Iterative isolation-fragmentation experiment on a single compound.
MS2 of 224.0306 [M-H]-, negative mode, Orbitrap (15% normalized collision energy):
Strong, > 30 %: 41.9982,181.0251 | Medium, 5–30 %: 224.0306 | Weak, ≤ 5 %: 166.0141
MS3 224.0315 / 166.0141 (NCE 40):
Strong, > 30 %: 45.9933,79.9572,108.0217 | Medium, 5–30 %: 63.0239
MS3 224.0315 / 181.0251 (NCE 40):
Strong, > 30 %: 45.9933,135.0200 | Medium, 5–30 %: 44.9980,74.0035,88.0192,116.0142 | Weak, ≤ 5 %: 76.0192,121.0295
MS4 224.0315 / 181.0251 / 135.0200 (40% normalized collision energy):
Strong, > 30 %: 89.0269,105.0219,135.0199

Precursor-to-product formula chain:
C8H6N3O5-, minus CH2N2O gives C7H4NO4-
C8H6N3O5-, minus CHNO gives C7H5N2O4-, minus CH2O2 gives C6H3N2O2-
FORMULA: C8H7N3O5
SMILES: Cc1c(C(N)=O)cc([N+](=O)[O-])cc1[N+](=O)[O-]
NAME: dinitolmide
